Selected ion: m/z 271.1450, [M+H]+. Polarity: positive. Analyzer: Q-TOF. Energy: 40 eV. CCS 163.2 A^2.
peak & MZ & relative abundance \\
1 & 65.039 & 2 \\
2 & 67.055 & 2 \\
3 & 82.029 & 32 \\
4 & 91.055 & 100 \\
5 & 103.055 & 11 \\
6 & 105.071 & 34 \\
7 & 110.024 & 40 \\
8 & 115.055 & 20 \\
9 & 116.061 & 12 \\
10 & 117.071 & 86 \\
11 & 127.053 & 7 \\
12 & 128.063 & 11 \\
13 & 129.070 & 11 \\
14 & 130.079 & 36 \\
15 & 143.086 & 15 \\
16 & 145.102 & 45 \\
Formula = C16H18N2O2
Smiles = Cc1cc(C(=O)NC(Cc2ccccc2)C2CC2)on1
